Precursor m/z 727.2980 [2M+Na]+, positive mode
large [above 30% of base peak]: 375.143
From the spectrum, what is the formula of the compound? C19H20N4O3
Major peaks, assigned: 375.143 C19H20N4NaO3+
Rings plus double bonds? 12
Which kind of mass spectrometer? Bruker timsTOF Pro 2
CE: 20/40/60 eV combined
CCS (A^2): 271.4
